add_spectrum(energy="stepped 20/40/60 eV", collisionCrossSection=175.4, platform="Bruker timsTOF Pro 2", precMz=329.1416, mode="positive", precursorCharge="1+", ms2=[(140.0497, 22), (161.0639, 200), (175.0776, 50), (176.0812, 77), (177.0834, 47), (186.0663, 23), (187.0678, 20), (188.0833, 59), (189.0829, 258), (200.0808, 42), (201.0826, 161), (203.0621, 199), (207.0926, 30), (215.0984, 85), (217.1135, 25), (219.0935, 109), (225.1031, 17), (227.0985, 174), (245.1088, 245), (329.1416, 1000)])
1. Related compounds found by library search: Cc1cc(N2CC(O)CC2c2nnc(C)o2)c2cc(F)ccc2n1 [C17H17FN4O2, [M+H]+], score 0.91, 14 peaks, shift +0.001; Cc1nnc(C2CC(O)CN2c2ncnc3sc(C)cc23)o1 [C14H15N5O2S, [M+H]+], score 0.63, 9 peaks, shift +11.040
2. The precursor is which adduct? [M+H]+
3. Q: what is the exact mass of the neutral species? 328.1336
4. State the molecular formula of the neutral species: C17H17FN4O2
5. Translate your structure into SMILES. Cc1cc(N2CC(O)CC2c2nnc(C)o2)c2cccc(F)c2n1
6. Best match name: (3R,5R)-1-(8-fluoro-2-methylquinolin-4-yl)-5-(5-methyl-1,3,4-oxadiazol-2-yl)pyrrolidin-3-ol
